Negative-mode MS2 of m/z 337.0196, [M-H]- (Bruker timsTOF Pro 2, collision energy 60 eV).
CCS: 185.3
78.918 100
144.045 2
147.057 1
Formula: C14H15BrN2O3
Smiles: Cc1cc(CN(C)Cc2ccc(C(=O)O)cc2Br)no1
